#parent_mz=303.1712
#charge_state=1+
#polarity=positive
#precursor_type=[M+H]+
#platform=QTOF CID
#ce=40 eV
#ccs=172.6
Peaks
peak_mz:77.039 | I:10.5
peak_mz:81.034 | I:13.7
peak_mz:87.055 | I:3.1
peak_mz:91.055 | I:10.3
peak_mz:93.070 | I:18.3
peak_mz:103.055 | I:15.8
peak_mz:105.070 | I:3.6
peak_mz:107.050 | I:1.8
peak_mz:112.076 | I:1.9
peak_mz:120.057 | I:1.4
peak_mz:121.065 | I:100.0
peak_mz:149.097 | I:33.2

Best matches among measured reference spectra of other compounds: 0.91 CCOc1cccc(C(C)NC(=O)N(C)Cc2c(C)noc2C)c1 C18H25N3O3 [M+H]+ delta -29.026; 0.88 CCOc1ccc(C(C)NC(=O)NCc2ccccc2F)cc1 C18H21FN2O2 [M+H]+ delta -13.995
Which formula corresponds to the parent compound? C17H22N2O3
Major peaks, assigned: 149.097 C10H13O+, 121.065 C8H9O+, 103.055 C8H7+, 93.070 C7H9+, 81.034 C5H5O+
Peaks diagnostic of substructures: 91.055 = benzyl/tropylium, 77.039 = phenyl
Candidate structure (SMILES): CCOc1cccc(C(C)NC(=O)N(C)Cc2ccco2)c1
